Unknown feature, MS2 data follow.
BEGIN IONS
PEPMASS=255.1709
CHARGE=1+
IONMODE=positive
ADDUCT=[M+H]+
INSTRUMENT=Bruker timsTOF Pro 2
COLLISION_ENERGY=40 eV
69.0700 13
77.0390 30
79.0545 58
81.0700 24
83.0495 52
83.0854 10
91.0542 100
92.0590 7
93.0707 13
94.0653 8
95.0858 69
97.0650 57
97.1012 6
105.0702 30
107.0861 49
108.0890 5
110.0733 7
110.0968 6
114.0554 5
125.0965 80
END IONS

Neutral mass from [M+H]+: 255.1709 - 1.0073 = 254.1636 Da.
At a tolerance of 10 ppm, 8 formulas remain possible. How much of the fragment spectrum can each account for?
C13H22N2O3 +2.3 ppm, 99%
C7H23N6O2P +6.3 ppm, 33%
C11H19FN6 -7.5 ppm, 66%
Checked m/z 110.0733 again - fits C7H10O+ under C13H22N2O3, nothing fits under C11H19FN6.
The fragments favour C13H22N2O3 (+2.3 ppm; RDBE 4).
Candidate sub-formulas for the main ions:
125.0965 C8H13O+, loss of C5H10N2O2
107.0861 C8H11+, loss of C5H12N2O3
97.0650 C6H9O+, loss of C7H14N2O2
95.0858 C7H11+, loss of C6H12N2O3
91.0542 C7H7+, loss of C6H16N2O3
83.0495 C5H7O+, loss of C8H16N2O2
79.0545 C6H7+, loss of C7H16N2O3
Answer: C13H22N2O3, COC(=O)N1CC(NC2C3CCOC3C2(C)C)C1
